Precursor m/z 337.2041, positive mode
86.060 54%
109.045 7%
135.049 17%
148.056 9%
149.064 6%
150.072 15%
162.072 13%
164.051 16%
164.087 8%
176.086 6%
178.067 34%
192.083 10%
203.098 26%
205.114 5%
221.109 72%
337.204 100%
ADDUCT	[M+H]+
FORMULA	C17H25FN4O2
RDBE	7
SMILES	C(N)(=O)CN(C(=O)c1cc(F)ccc1N1CCN(C)CC1)C(C)C
NAME	2-{1-[5-fluoro-2-(4-methylpiperazin-1-yl)phenyl]-N-(propan-2-yl)formamido}acetamide
INSTRUMENT	Bruker timsTOF Pro 2
COLLISION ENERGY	stepped 20/40/60 eV
CCS	172.2
